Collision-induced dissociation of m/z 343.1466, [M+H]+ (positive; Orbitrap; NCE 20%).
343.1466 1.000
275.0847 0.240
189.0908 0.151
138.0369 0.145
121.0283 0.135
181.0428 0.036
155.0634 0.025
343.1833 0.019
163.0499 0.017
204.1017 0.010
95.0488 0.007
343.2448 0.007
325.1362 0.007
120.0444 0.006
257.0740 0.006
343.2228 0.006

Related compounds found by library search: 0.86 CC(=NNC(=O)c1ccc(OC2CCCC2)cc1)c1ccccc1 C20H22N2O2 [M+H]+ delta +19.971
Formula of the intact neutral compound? C19H22N2O2S
Annotate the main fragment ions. 275.0847 C14H15N2O2S+; 189.0908 C12H13O2+; 181.0428 C8H9N2OS+; 138.0369 C7H8NS+; 121.0283 C7H5O2+
What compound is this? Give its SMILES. CCc1ccc(C=NNC(=O)c2ccc(OC3CCCC3)cc2)s1
